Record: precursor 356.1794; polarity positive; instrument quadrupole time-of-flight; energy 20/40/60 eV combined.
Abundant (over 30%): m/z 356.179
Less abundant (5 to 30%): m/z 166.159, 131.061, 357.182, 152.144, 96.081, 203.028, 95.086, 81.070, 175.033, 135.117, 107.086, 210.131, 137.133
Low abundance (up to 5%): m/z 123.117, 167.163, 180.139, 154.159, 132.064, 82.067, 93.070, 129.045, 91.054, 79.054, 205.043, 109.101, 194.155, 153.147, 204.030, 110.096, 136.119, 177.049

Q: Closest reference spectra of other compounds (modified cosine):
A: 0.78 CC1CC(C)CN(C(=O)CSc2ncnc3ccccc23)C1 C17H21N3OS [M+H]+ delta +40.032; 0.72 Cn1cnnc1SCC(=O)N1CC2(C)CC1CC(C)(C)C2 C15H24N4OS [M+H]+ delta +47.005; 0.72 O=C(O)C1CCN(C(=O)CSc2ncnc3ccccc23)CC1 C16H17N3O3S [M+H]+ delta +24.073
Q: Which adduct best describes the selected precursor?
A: [M+H]+
Q: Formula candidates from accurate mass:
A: C20H25N3OS (+0.8 ppm), C19H30ClNOS (-4.3 ppm), C16H25N3O6 (-6.2 ppm), C11H24F2N7O2P (+6.8 ppm); 47 CHNOPSFCl formulas within 10 ppm
Q: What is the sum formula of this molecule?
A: C20H25N3OS
Q: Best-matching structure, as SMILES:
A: CC1(C)CC2CC(C)(CN2C(=O)CSc2ncnc3ccccc23)C1
